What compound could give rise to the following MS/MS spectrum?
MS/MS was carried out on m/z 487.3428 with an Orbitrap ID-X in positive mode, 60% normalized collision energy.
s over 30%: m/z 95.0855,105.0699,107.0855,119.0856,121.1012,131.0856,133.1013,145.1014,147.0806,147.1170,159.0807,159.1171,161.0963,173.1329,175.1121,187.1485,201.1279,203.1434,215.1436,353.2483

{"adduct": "[M+H]+", "fragments": "201.1279 C14H17O+, 173.1329 C13H17+, 147.1170 C11H15+, 133.1013 C10H13+, 119.0856 C9H11+", "formula": "C30H46O5", "groups": "ketone; alcohol; steroid-type tetracycle", "smiles": "CC(CC(O)C(O)C(C)(C)O)C1=C2C=CC3C4(C)CCC(=O)C(C)(C)C4CCC3(C)C2(C)CC1=O", "name": "11-Anhydro-16-oxoalisol A"}
